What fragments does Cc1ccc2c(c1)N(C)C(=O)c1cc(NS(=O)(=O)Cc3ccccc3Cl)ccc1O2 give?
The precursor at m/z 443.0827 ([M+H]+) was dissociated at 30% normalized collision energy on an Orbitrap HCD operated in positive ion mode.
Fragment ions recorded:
125.0153 ... 100 <C7H6Cl+>
209.1074 ... 4 <C14H13N2+>
244.0528 ... 28
253.0973 ... 6 <C15H13N2O2+>
254.1055 ... 12 <C15H14N2O2+>
267.1129 ... 3
301.0647 ... 24 <C15H13N2O3S+>
378.1136 ... 22
379.1209 ... 11
443.0834 ... 6 <C22H20ClN2O4S+>
